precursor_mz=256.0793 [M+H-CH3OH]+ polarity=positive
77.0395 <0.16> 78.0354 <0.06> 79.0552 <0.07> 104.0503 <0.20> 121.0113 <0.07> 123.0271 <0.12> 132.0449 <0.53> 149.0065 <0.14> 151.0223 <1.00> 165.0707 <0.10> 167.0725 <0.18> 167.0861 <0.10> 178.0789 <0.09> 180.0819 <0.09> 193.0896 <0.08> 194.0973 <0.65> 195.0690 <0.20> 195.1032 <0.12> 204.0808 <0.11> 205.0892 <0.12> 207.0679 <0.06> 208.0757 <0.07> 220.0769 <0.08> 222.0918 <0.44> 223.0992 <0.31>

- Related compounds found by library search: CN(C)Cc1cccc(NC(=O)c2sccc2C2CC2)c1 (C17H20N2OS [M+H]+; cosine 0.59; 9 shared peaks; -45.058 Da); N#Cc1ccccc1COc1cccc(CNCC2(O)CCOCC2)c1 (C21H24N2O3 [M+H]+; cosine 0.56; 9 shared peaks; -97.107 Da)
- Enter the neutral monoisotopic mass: 287.0980
- Formulas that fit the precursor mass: C16H17NO2S (+0.8 ppm), C9H14FN7OS (+6.2 ppm), C12H17NO7 (-7.9 ppm), C10H22ClNO4S (+8.5 ppm), C8H14ClN9O (-9.6 ppm); 32 CHNOPSFCl formulas within 10 ppm
- Deduce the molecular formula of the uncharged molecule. C16H17NO2S
- Structure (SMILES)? COCc1cccc(NC(=O)c2cc3c(s2)CCC3)c1
- Instrument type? Bruker timsTOF Pro 2
- Collision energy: 40 eV
- CCS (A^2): 172.5
